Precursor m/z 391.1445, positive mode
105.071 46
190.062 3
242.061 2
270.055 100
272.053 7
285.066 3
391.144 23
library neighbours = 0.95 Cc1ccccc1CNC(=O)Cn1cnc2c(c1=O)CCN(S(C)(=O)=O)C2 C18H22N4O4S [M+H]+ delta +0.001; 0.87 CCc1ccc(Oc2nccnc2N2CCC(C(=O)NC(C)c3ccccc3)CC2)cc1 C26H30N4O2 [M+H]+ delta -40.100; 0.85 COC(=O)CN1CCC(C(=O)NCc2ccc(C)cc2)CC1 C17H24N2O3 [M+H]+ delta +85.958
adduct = [M+H]+
candidate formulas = C18H20ClFN6O (+0.3 ppm), C16H29Cl2FO5 (-1.0 ppm), C18H22N4O4S (+2.7 ppm), C19H15FN8O (+5.0 ppm), C17H27Cl2F3O2 (+8.2 ppm); 137 CHNOPSFCl formulas within 10 ppm
formula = C18H22N4O4S
smiles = Cc1ccc(CNC(=O)Cn2cnc3c(c2=O)CCN(S(C)(=O)=O)C3)cc1
instrument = Bruker timsTOF Pro 2
collision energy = 20 eV
ccs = 201.3
